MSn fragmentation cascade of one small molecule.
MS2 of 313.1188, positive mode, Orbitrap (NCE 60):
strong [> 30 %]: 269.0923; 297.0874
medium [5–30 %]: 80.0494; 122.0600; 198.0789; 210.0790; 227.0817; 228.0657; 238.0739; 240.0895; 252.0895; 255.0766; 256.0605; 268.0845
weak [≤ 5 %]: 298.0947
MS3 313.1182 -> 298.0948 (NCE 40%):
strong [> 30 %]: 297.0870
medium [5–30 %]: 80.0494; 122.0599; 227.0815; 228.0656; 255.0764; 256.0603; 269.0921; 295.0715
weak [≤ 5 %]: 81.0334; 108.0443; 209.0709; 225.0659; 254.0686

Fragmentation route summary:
C17H17N2O4+ -(CH3)-> C16H14N2O4+
adduct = [M+H]+
formula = C17H16N2O4
name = N-[2-(3,4-dimethoxyphenyl)-1,3-benzoxazol-6-yl]acetamide
smiles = COc1ccc(-c2nc3ccc(NC(C)=O)cc3o2)cc1OC
